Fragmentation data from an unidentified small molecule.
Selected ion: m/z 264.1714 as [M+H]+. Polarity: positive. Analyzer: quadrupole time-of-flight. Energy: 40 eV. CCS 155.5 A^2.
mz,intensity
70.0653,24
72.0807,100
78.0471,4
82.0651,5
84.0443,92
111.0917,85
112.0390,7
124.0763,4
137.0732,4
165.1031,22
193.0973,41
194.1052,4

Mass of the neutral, [M+H]+ basis: 264.1714 - 1.0073 = 263.1641 Da
Taking C14H21N3O2 from the 8 candidates at 10 ppm (+2.8 ppm error, RDBE 6).
Here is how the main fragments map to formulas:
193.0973 C10H13N2O2+, loss of C4H9N
111.0917 C6H11N2+, loss of C8H11NO2
84.0443 C4H6NO+, loss of C10H16N2O
72.0807 C4H10N+, loss of C10H12N2O2
70.0653 C4H8N+, loss of C10H14N2O2; pyrrolinium (proline/pyrrolidine immonium)
Pretty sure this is CC(C)N1CC(C(=O)N(CCC#N)C2CC2)CC1=O - formula checks out as C14H21N3O2.
